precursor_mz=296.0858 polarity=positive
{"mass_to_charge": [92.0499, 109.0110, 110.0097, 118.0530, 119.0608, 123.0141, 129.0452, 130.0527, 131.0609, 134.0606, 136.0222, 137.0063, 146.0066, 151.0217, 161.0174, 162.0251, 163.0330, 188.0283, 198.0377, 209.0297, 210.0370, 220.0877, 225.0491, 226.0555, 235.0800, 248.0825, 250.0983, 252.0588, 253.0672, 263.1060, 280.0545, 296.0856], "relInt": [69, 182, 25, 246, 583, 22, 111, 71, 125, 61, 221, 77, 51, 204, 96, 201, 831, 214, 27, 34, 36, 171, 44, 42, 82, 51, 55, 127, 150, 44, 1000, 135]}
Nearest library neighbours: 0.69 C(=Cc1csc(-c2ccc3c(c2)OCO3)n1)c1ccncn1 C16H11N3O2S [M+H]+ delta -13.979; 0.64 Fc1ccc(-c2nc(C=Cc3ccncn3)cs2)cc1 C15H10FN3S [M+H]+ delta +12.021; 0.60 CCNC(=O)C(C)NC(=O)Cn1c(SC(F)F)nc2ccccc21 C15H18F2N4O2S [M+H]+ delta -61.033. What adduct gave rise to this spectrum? [M+H]+. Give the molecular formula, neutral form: C16H13N3OS. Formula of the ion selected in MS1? C16H14N3OS+. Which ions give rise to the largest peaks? 280.0545 C15H10N3OS+, 252.0588 C14H10N3S+, 188.0283 C9H6N3S+, 146.0066 C8H4NS+. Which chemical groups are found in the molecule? methoxy, benzene ring, thiazole, pyrimidine. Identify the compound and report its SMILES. COc1cccc(-c2nc(C=Cc3ccncn3)cs2)c1. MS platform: Bruker timsTOF Pro 2. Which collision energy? 40 eV. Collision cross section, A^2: 178.2.
